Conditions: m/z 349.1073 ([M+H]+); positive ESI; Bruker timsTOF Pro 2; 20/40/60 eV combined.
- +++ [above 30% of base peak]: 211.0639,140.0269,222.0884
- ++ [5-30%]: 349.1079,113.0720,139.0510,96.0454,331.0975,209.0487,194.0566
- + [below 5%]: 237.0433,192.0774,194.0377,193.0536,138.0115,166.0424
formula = C16H17ClN4O3
smiles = Cc1cc(CNC(=O)NC2CCN(c3cccc(Cl)c3)C2=O)no1
